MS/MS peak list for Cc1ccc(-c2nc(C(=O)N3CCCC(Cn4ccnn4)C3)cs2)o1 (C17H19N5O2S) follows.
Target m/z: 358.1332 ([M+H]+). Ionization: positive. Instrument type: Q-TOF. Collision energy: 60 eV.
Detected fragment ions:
s [30-100%]:
120.045
m [5-30%]:
192.012 [C9H6NO2S+] 164.017 [C8H6NOS+]
w [0-5%]:
107.037
